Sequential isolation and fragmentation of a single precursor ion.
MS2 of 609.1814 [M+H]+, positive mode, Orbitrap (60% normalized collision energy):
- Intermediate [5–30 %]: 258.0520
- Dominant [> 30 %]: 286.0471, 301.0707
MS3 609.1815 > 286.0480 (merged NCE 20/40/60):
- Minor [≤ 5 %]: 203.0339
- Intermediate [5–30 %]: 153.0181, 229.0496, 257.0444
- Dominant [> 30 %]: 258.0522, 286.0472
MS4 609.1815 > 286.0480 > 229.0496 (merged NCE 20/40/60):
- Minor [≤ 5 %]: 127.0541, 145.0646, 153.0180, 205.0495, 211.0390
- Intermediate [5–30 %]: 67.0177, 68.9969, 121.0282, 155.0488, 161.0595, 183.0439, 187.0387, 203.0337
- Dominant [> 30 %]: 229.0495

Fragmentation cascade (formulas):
C28H33O15+ -(C13H23O9)-> C15H10O6+
formula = C28H32O15
np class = Shikimates and Phenylpropanoids > Flavonoids
smiles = COc1ccc(-c2cc(=O)c3c(O)cc(OC4OC(CO)C(O)C(O)C4OC4OC(C)C(O)C(O)C4O)cc3o2)cc1O
name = Neodiosmin
